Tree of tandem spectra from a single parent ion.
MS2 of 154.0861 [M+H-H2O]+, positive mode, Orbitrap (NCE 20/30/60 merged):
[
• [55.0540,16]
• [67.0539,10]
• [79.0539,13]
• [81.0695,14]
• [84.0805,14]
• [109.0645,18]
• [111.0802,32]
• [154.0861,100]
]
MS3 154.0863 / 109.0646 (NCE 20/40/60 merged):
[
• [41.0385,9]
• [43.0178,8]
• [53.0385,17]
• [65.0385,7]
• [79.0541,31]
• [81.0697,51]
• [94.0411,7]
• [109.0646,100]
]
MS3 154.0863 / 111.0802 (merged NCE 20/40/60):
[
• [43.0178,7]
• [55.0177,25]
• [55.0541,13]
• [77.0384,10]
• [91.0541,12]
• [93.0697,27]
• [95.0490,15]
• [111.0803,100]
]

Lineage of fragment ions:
C8H12NO2+, minus CH3NO gives C7H9O+
C8H12NO2+, minus CHNO gives C7H11O+
MolecularFormula: C8H13NO3
SMILES: CC1(CCC(=O)O)CCC(=O)N1
